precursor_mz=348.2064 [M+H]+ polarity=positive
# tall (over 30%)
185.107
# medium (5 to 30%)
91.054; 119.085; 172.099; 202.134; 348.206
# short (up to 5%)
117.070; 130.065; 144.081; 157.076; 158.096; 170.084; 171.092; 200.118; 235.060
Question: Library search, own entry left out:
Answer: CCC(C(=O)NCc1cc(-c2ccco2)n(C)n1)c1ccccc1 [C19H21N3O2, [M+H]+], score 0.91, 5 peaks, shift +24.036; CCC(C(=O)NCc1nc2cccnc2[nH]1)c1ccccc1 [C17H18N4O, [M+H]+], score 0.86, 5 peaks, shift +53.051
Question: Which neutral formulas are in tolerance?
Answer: C14H29N5O3S (0.0 ppm), C22H25N3O (-1.8 ppm), C11H27F2N5O5 (+3.2 ppm), C16H30ClF4N (-3.4 ppm), C16H30ClN3O3 (+4.5 ppm); 12 CHNOPSFCl formulas within 5 ppm
Question: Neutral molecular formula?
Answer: C22H25N3O
Question: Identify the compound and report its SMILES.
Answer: CCC(C(=O)NCCc1ccc(-c2ccnn2C)cc1)c1ccccc1
Question: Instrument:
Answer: Orbitrap ID-X
Question: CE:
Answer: 45% (normalized)
